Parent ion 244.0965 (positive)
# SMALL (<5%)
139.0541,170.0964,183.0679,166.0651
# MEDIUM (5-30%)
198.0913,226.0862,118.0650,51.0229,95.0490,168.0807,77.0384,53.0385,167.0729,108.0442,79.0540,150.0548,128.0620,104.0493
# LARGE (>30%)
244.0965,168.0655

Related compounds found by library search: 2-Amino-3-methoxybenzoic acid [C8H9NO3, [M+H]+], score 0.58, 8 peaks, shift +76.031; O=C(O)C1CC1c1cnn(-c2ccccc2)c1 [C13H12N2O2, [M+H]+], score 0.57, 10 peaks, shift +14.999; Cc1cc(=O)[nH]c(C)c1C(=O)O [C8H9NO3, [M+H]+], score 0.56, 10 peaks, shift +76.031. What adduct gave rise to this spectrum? [M+H]+. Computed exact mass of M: 243.0895. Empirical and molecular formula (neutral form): C14H13NO3. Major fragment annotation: 226.0862 C14H12NO2+; 198.0913 C13H12NO+; 168.0807 C12H10N+; 168.0655 C8H10NO3+; 167.0729 C12H9N+; 108.0442 C6H6NO+; 79.0540 C6H7+; 77.0384 C6H5+. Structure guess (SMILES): Cc1cc(=O)n(-c2ccccc2)c(C)c1C(=O)O. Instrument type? Orbitrap ID-X, MSn scans merged into one pseudo-MS2. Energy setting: merged NCE 20/40/45/60.
